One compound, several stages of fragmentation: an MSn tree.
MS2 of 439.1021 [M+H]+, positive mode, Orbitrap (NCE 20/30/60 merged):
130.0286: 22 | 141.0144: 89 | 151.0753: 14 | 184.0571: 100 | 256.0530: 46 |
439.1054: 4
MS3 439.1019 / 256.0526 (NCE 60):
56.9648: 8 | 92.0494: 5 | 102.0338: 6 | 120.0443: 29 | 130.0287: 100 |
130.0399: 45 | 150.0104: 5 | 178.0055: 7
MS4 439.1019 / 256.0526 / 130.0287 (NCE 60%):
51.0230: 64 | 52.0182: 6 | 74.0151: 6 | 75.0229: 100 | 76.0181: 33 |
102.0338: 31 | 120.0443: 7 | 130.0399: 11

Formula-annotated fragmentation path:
C24H18ClF2N2O2+, minus C9H7F2NO gives C15H11ClNO+, minus C7H7Cl gives C8H4NO+
formula	C24H17ClF2N2O2
smiles	Cc1cc(C23c4ccccc4C(=O)N2CCN3C(=O)c2ccc(F)c(F)c2)ccc1Cl
name	(R)-VU 6008667
